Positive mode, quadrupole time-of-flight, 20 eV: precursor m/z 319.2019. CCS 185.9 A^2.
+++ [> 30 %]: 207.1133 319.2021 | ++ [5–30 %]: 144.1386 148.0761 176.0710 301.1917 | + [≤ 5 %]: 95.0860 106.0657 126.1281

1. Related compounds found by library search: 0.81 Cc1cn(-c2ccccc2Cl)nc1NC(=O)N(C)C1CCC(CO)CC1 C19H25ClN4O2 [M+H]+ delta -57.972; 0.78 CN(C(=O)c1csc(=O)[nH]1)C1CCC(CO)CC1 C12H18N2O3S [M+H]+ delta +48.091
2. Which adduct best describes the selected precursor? [M+H]+
3. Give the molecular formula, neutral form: C18H26N2O3
4. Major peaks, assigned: 207.1133 C11H15N2O2+; 176.0710 C10H10NO2+; 144.1386 C8H18NO+
5. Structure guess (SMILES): CC(=O)Nc1ccc(CC(=O)N(C)C2CCC(CO)CC2)cc1
6. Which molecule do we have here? 2-(4-acetamidophenyl)-N-[4-(hydroxymethyl)cyclohexyl]-N-methylacetamide
